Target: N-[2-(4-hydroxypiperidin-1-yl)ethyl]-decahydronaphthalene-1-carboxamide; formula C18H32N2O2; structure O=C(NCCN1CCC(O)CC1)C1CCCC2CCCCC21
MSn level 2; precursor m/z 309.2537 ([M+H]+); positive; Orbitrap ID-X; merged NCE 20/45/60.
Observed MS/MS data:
- HIGH (above 30% of base peak): 208.1696 [C13H22NO+] 309.2539 [C18H33N2O2+]
- MID (5-30%): 72.0440 [C3H6NO+] 81.0695 [C6H9+] 95.0852 [C7H11+]
- LOW (below 5%): 44.0493 [C2H6N+] 67.0539 [C5H7+] 98.0597 [C5H8NO+] 128.1067 [C7H14NO+] 137.1323 [C10H17+] 167.1178 [C9H15N2O+]
